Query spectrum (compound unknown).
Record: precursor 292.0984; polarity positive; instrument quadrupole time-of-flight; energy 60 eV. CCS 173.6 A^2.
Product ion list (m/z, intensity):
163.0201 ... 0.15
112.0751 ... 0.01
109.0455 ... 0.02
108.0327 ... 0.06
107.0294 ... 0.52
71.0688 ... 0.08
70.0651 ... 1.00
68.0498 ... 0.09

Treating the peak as [M+H]+ leaves a neutral of 292.0984 - 1.0073 = 291.0911 Da.
Mass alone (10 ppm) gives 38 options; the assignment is C15H14FNO4, error +1.5 ppm, RDBE 9.
Annotated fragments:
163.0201 C9H4FO2+, loss of C6H11NO2
107.0294 C7H4F+, loss of C8H11NO4
70.0651 C4H8N+, loss of C11H7FO4; pyrrolinium (proline/pyrrolidine immonium)
68.0498 C4H6N+, loss of C11H9FO4
Verdict: CC(=O)N1CCC(OC(=O)c2cc3cc(F)ccc3o2)C1 (formula C15H14FNO4).
Because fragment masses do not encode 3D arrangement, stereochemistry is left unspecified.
